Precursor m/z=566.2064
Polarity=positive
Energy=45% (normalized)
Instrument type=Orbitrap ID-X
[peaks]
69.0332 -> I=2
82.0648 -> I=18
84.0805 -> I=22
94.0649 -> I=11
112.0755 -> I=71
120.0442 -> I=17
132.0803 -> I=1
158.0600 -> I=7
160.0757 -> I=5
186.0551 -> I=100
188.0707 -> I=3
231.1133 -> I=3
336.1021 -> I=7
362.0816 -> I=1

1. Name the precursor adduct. [M+H]+
2. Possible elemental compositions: C31H28ClN7O2 (-0.3 ppm), C30H38Cl2FNO2S (+1.2 ppm), C19H30F2N9O7P (+3.1 ppm); 257 CHNOPSFCl formulas within 5 ppm
3. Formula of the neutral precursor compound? C31H28ClN7O2
4. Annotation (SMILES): CN(C)CC=CC(=O)Nc1ccc(C(=O)Nc2cccc(Nc3ncc(Cl)c(-c4c[nH]c5ccccc45)n3)c2)cc1
5. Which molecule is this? THZ1
